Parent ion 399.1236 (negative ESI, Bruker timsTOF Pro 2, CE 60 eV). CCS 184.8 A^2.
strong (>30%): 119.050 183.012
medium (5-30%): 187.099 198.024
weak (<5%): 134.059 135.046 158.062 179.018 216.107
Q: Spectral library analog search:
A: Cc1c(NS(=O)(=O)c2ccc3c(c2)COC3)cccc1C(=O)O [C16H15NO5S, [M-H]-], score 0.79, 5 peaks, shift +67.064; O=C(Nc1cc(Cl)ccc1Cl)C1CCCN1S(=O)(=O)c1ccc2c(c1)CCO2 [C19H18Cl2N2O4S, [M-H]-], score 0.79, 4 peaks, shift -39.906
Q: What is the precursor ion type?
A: [M+HCOO]-
Q: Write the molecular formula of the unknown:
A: C16H22N2O5S
Q: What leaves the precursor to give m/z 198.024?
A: C9H15NO4
Q: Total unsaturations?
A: 7
Q: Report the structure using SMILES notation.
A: CNC(=O)CC1(O)CCCN(S(=O)(=O)c2ccc3c(c2)COC3)C1
Q: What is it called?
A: 2-[1-(1,3-dihydro-2-benzofuran-5-sulfonyl)-3-hydroxypiperidin-3-yl]-N-methylacetamide
